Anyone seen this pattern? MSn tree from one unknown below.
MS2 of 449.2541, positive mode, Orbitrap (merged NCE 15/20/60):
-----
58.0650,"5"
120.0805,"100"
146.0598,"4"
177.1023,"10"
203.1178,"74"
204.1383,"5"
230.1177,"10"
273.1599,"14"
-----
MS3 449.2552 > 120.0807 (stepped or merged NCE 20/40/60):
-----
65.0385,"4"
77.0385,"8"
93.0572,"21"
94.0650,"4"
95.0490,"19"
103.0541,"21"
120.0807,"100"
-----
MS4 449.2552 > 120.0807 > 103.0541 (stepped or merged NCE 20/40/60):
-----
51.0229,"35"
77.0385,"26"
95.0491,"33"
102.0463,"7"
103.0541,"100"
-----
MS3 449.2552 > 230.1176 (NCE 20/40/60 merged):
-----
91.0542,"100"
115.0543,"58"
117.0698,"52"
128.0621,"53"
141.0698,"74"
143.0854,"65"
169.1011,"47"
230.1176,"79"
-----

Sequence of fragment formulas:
C26H33N4O3+ -(C18H23N3O3)-> C8H10N+ -(H3N)-> C8H7+
C26H33N4O3+ -(C12H17N3O)-> C14H16NO2+
{"adduct": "[M+H]+", "formula": "C26H32N4O3", "smiles": "CC(NC(=O)N1CC(c2ccccc2)C2COCCC21)c1ccc(NC(=O)NC2CC2)cc1"}
